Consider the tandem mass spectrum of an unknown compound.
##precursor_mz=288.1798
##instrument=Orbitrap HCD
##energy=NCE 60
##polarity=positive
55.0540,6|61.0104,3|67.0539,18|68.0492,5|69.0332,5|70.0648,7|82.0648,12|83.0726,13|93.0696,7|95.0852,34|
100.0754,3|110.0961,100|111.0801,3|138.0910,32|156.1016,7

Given [M+H]+, one obtains M = 288.1798 - 1.0073 = 287.1725 Da.
Filtering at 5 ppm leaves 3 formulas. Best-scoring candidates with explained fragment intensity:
C15H26FNOS +2.1 ppm, 97%
C14H25NO5 -2.6 ppm, 99%
C10H21F4N5 -2.7 ppm, 10%
Result: C14H25NO5 (-2.6 ppm, RDBE 3). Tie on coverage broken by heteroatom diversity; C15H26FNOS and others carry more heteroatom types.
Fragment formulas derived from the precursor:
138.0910 C8H12NO+, loss of C6H14O4
110.0961 C7H12N+, loss of C7H14O5
95.0852 C7H11+, loss of C7H15NO5
83.0726 C5H9N+, loss of C9H17O5
67.0539 C5H7+, loss of C9H19NO5
Bond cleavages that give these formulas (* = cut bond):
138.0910 *C(C)C(OC)C1CCCN1*
The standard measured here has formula C14H25NO5 and structure COC(C(C)C(=O)O)C1CCCN1C(=O)OC(C)(C)C.
